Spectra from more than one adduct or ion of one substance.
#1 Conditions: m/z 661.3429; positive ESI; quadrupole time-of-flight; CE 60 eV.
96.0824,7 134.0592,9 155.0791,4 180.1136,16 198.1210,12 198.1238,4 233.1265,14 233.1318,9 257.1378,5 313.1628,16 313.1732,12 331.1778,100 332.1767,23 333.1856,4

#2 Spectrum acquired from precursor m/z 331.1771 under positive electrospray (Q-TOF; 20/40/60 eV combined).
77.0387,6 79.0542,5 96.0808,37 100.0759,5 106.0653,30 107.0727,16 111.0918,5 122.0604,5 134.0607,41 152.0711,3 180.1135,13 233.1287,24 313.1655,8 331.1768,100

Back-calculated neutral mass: 330.1678 from 661.3429 as [2M+H]+, 330.1698 from 331.1771 as [M+H]+.
Question: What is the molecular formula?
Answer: C17H22N4O3
Question: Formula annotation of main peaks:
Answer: from the [M+H]+ precursor, 233.1287 C13H17N2O2+, 134.0607 C8H8NO+, 107.0727 C7H9N+, 106.0653 C7H8N+, 96.0808 C6H10N+
Question: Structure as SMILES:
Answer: Cc1ccc(CC(=O)N2CCCC(O)(Cc3nc(C)no3)C2)cn1
